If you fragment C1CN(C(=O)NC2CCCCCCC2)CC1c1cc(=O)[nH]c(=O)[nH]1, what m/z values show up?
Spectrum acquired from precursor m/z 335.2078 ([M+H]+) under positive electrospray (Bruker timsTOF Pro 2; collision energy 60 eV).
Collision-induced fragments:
# m/z intensidade atribuição
1 153.0661 100 C7H9N2O2+
2 110.0587 25 C6H8NO+
3 94.0640 11 C6H8N+
4 92.0508 8 C6H6N+
5 122.0598 8 C7H8NO+
6 151.0527 7
7 165.0638 7
8 82.0646 7 C5H8N+
9 135.0549 6 C7H7N2O+
10 152.0585 6 C7H8N2O2+
11 80.0486 6 C5H6N+
12 165.0693 5
13 65.0384 5 C5H5+
14 136.0413 5 C7H6NO2+
15 77.0390 5
16 115.0551 4
17 109.0747 4 C6H9N2+
18 68.0496 3 C4H6N+
19 137.0379 3
CCS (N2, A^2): 185.3
